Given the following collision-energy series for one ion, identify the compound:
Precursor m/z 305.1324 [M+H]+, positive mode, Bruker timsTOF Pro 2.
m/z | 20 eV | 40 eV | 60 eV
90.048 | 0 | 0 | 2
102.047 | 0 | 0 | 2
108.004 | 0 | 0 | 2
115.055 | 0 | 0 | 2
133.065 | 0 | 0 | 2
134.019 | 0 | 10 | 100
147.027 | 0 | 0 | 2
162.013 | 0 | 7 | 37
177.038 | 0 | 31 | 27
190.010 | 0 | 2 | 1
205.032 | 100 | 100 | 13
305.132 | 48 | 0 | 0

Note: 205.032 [C11H9O2S+] is the top peak at low CE, replaced by 134.019 [C8H6S+] once the energy is high.
Provide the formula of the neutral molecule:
C16H20N2O2S
Structure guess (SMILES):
COc1ccc2sc(C(=O)N(C)C3CCNC3)c(C)c2c1
